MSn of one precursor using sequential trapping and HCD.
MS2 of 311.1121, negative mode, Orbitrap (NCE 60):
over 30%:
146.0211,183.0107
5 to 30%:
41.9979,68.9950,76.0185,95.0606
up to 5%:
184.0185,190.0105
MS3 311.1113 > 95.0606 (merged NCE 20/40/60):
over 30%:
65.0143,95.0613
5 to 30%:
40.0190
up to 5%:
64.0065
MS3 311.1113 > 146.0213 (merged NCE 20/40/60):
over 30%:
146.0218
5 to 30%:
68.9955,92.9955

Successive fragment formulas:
C14H14F3N4O- -(C9H7F3N2O)-> C5H7N2-
C14H14F3N4O- -(C8H11N3O)-> C6H3F3N-
adduct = [M-H]-
formula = C14H15F3N4O
smiles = Cc1c(C(=O)NC(C)c2ccc(C(F)(F)F)nc2)cnn1C
